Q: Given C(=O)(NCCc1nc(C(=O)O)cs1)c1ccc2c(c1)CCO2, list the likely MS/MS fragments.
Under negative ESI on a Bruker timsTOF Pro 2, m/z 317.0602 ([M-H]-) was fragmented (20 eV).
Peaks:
162.056 (5)
186.056 (32)
232.044 (5)
239.083 (2)
273.071 (100)
317.062 (7)
CCS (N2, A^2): 174.3
